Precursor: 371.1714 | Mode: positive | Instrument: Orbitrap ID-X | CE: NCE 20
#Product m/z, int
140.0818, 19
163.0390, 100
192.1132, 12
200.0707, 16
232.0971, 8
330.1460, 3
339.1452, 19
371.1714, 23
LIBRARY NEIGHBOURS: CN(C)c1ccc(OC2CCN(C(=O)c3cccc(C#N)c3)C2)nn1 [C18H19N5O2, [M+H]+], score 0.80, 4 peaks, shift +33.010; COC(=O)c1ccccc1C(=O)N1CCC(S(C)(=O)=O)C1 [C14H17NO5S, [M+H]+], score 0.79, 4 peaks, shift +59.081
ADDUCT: [M+H]+
FORMULA: C19H22N4O4
PRECURSOR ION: C19H23N4O4+
NEUTRAL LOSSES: CH4O (methanol) to 339.1452
SMILES: COC(=O)c1ccccc1C(=O)N1CCC(Oc2ccc(N(C)C)nn2)C1
